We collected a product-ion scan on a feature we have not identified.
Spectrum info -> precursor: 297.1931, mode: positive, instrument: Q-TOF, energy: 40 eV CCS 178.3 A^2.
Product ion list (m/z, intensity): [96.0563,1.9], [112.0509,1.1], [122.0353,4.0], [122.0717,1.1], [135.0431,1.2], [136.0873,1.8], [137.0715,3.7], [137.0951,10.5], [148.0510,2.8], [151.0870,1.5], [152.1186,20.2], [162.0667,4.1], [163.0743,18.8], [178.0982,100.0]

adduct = [M+H]+
formula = C14H24N4O3
smiles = COCCC(CO)NC(=O)Nc1cnc(C(C)(C)C)nc1
name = 1-(2-tert-butylpyrimidin-5-yl)-3-(1-hydroxy-4-methoxybutan-2-yl)urea
